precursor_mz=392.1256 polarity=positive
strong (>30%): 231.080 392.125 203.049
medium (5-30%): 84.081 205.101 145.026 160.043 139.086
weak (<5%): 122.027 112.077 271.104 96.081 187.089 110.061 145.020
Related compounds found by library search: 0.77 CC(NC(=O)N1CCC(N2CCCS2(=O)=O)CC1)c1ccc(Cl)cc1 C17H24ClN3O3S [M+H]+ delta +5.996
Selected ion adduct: [M+H]+
Formula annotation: C16H20F3N3O3S
Do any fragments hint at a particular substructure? 84.081 = tetrahydropyridinium (piperidine type)
Give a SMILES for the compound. C1CN(C(=O)NCc2c(F)cc(F)cc2F)CCC1N1CCCS1(=O)=O
Instrument: Bruker timsTOF Pro 2
Collision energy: stepped 20/40/60 eV
CCS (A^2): 177.7
